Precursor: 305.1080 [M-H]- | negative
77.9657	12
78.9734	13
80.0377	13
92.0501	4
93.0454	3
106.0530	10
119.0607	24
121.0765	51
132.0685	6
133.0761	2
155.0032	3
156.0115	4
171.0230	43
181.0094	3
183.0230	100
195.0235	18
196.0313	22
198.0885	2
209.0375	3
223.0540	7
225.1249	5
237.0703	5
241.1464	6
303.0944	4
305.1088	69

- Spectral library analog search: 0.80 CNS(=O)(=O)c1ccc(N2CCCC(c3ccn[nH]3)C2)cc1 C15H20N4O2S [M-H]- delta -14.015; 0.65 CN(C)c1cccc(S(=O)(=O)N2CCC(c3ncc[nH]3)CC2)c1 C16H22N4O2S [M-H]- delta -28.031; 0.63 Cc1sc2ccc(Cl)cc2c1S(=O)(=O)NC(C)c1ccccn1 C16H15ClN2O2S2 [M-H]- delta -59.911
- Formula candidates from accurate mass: C14H18N4O2S (+0.8 ppm), C12H20FN2O4P (+2.6 ppm), C12H17F3N4S (+8.7 ppm), C10H14N10S (+9.5 ppm), C8H18ClF3N6O (-9.8 ppm); 42 CHNOPSFCl formulas within 10 ppm
- Based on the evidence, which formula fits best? C14H18N4O2S
- Assign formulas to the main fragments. 196.0313 C8H8N2O2S-, 183.0230 C7H7N2O2S-, 171.0230 C6H7N2O2S-, 121.0765 C7H9N2-, 119.0607 C7H7N2-
- What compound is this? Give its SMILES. S(N)(=O)(=O)c1ccc(N2CCCC(c3ccn[nH]3)C2)cc1
- Instrument: Bruker timsTOF Pro 2
- Which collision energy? 40 eV
- CCS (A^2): 177.6
